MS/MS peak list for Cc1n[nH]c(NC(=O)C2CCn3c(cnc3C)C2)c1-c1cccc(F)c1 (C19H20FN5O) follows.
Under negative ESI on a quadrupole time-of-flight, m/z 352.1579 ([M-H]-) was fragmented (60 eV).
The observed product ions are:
Major [over 30%]: [190.0782 [C10H9FN3-]]
Moderate [5 to 30%]: [135.0611	159.0363 [C9H4FN2-]	216.0549]
Minor [up to 5%]: [134.0397	189.0699]
